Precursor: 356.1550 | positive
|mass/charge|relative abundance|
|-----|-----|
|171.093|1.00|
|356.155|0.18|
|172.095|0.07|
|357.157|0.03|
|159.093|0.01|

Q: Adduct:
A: [M+H]+
Q: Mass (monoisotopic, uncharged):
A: 355.1467
Q: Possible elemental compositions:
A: C19H27Cl2NO (+2.1 ppm), C18H21N5OS (+2.9 ppm), C12H21ClF3N7 (-6.1 ppm), C11H23F5N3O2P (+8.2 ppm), C12H26ClN5O3S (+9.1 ppm); 60 CHNOPSFCl formulas within 10 ppm
Q: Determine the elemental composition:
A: C18H21N5OS
Q: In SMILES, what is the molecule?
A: Cc1cc(-n2cccn2)ccc1CNc1nc(C2CCOCC2)ns1
Q: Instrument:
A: Bruker timsTOF Pro 2
Q: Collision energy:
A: 20 eV
Q: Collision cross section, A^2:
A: 175.7
